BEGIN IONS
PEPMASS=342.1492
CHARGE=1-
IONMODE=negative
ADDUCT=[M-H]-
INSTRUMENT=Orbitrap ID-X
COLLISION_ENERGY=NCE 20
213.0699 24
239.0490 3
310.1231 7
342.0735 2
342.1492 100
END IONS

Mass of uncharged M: 343.1566
From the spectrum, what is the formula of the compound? C15H25N3O4S
Structural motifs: methoxy; sulfonamide; urea; benzene ring
Q: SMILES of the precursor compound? COCCCN(C)C(=O)Nc1ccc(S(=O)(=O)N(C)C)c(C)c1
